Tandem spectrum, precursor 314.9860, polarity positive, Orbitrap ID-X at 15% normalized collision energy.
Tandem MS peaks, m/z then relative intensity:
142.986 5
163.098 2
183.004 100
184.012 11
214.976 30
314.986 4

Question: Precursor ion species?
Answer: [M+H]+
Question: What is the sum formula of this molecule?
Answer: C10H10N4S4
Question: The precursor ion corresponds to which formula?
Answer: C10H11N4S4+
Question: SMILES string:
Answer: Cc1nnc(SCC#CCSc2nnc(C)s2)s1
